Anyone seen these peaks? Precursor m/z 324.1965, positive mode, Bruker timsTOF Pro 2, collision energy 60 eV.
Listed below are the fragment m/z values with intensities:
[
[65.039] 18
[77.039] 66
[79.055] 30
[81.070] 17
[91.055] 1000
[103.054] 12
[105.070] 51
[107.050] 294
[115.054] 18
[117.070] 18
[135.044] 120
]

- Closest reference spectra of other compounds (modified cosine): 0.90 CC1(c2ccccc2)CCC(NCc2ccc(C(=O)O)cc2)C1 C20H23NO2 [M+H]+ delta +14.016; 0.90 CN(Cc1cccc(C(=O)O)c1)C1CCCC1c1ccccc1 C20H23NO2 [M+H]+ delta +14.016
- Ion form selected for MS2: [M+H]+
- Give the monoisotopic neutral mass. 323.1885
- Formula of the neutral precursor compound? C21H25NO2
- RDB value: 10
- Substructures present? carboxylic acid; secondary amine; benzene ring
- 2D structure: O=C(O)c1ccc(CNC2CCCCC2Cc2ccccc2)cc1
